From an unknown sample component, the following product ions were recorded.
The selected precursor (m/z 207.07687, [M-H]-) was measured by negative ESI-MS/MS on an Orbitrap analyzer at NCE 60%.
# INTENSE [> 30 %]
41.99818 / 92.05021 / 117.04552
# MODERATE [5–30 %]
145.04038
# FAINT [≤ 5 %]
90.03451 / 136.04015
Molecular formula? C10H12N2O3. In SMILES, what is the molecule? CC(NC(=O)c1ccccc1N)C(=O)O. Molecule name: Anthraniloylalanin.
